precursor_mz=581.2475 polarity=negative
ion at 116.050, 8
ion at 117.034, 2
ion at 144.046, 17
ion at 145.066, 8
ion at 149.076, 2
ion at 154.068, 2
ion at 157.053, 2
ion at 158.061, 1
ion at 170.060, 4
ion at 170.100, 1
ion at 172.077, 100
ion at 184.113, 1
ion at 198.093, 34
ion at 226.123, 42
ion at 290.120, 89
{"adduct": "[2M-H]-", "formula": "C16H18FNO3", "fragments": "290.120 C16H17FNO3-, 226.123 C15H16NO-, 198.093 C13H12NO-, 172.077 C11H10NO-, 170.060 C11H8NO-, 145.066 C10H9O-, 116.050 C8H6N-", "smiles": "O=C(O)C1CCN(C(=O)C2(Cc3ccccc3F)CC2)C1", "instrument": "Bruker timsTOF Pro 2", "collision_energy": "60 eV", "ccs": "235.3"}
